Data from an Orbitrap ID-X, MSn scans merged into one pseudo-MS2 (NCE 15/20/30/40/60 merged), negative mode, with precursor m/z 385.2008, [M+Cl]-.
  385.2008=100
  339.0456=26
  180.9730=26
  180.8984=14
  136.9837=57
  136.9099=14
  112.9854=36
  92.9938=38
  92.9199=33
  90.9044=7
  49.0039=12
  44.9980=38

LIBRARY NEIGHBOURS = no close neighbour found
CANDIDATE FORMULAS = C18H38O2S2 (+0.2 ppm), C16H32F2N4S (-0.5 ppm), C18H30N4O3 (-1.1 ppm), C15H31FN4O4 (-4.4 ppm); 10 CHNOPSFCl formulas within 5 ppm
FORMULA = C18H30N4O3
PRECURSOR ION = C18H30ClN4O3-
SMILES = c1(C)noc(CC)c1NC(=O)NCC1(N2CCOCC2)CCCCC1
